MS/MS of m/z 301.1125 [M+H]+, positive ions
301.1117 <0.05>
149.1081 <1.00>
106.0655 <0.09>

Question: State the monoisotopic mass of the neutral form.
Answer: 300.1045
Question: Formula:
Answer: C15H16N4OS
Question: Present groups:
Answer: tertiary amine, pyridine, thiophene
Question: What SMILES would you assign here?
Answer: CC(c1ccccn1)N(C)Cc1nnc(-c2cccs2)o1
Question: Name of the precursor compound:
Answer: methyl[1-(pyridin-2-yl)ethyl]{[5-(thiophen-2-yl)-1,3,4-oxadiazol-2-yl]methyl}amine
Question: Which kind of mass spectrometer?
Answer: Bruker timsTOF Pro 2
Question: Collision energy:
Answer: 20 eV
Question: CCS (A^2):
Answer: 169.7
